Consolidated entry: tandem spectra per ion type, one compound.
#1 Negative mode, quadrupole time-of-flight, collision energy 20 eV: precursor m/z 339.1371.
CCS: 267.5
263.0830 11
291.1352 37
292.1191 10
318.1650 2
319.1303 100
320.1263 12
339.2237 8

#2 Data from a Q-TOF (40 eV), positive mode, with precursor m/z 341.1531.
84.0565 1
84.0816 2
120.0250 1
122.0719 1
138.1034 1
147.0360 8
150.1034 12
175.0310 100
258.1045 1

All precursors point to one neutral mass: 340.1444 from 339.1371 as [M-H]-; 340.1458 from 341.1531 as [M+H]+.
{"formula": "C17H17FN6O", "fragments": "from the [M-H]- precursor, 319.1303 C17H15N6O-; 292.1191 C16H14N5O-; 291.1352 C16H15N6-; 263.0830 C14H9N5O-", "smiles": "Cc1nc(C2CCCCN2C(=O)c2cc3nccnc3cc2F)n[nH]1"}
